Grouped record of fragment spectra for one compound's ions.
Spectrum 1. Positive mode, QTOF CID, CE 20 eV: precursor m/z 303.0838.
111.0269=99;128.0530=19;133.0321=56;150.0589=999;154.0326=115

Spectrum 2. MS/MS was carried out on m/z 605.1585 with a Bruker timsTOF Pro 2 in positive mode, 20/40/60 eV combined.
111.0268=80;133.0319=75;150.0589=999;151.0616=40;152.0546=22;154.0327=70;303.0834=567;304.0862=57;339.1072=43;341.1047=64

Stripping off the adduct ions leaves 302.0765 from 303.0838 as [M+H]+, 302.0756 from 605.1585 as [2M+H]+.
{"formula": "C12H18N2O3S2", "fragments": "from the [M+H]+ precursor, 154.0326 C7H8NOS+, 150.0589 C5H12NO2S+, 133.0321 C5H9O2S+, 111.0269 C6H7S+", "smiles": "O=C(NCCc1cccs1)NC1CCCS(=O)(=O)C1"}
